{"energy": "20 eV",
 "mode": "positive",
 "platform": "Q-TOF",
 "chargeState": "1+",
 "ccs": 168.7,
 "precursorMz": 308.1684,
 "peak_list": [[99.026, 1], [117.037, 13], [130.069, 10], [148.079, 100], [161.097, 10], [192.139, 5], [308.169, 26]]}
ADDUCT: [M+H]+
FORMULA: C17H25NO2S
RDBE: 6
GROUPS: amide, benzene ring
SMILES: Cc1ccc(CCCC(=O)N(C)C2CCS(=O)CC2)cc1
